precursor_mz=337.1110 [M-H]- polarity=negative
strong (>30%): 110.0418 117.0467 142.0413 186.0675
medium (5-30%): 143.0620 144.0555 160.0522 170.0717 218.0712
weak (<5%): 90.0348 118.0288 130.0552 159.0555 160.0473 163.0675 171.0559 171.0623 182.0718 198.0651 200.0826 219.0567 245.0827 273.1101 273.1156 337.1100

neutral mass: 338.1179
formula: C18H15FN4O2
rdbe: 13
smiles: O=C(NC1CCN(c2ccccc2F)C1=O)c1cccc2cn[nH]c12
instrument: Bruker timsTOF Pro 2
collision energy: 40 eV
ccs: 179.5
